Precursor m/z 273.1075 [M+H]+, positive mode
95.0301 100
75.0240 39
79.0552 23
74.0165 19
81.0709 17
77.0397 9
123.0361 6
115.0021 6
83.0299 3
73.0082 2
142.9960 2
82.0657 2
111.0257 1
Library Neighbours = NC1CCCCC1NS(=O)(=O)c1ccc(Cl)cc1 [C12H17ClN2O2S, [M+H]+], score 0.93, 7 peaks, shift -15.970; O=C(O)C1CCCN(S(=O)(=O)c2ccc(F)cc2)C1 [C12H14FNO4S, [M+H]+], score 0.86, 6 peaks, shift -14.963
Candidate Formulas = C9H18F2N2O3S (-1.5 ppm), C12H17FN2O2S (+2.7 ppm), C9H15F3N2O4 (+6.7 ppm), C12H12N6O2 (-7.2 ppm), C14H15F3O2 (-8.1 ppm); 29 CHNOPSFCl formulas within 10 ppm
Formula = C12H17FN2O2S
Fragments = 115.0021 C5H4FS+; 95.0301 C6H4F+; 81.0709 C6H9+
Smiles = NCC1CCCC1NS(=O)(=O)c1ccccc1F
Instrument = Bruker timsTOF Pro 2
Collision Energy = 60 eV
Ccs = 160.1
